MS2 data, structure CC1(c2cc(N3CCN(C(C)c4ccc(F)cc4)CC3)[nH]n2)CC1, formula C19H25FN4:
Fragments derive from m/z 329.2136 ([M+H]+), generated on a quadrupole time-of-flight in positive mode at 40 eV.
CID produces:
strong (>30%): 123.061 [C8H8F+] 207.161 [C11H19N4+] 164.119 [C9H14N3+] 103.054 [C8H7+] 141.070 [C11H9+]
medium (5-30%): 72.081 [C4H10N+] 84.081 [C5H10N+] 205.145 [C11H17N4+] 150.103 [C8H12N3+] 191.130 [C10H15N4+] 77.039 [C6H5+] 138.103 [C7H12N3+]
CCS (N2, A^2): 182.6
